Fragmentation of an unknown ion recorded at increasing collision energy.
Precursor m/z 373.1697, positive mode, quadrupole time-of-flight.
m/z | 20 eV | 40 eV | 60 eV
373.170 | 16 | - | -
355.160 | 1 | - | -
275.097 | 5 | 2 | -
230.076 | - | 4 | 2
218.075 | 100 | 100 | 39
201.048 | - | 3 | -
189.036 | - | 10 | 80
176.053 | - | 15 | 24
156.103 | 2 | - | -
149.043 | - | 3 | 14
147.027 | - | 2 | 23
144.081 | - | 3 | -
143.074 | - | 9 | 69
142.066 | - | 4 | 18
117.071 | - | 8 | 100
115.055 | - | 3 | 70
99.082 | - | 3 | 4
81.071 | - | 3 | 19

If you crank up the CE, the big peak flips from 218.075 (C11H12N3S+) to 117.071 (C9H9+).
{"adduct": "[M+H]+", "formula": "C19H24N4O2S", "smiles": "CC(C)CCC(=O)NCC(=O)Nc1nnc(C2(c3ccccc3)CC2)s1"}
